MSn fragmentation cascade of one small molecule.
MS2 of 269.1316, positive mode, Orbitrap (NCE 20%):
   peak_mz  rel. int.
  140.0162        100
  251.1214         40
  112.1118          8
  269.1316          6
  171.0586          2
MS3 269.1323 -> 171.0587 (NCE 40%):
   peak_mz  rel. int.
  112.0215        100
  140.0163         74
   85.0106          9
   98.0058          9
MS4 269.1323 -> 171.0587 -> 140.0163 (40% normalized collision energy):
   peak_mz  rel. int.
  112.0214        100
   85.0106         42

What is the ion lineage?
C13H21N2O2S+ -(C6H10O)-> C7H11N2OS+ -(CH5N)-> C6H6NOS+
Q: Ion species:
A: [M+H]+
Q: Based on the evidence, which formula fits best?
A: C13H20N2O2S
Q: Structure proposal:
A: CN(CC1(O)CCCC1)C(=O)CCc1cscn1
